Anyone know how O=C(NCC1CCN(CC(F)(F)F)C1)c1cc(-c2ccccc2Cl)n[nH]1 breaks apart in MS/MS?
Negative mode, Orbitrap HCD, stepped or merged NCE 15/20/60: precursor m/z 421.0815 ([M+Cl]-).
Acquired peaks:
65.0139 10
141.0454 3
177.0218 7
385.1048 100
421.0809 3
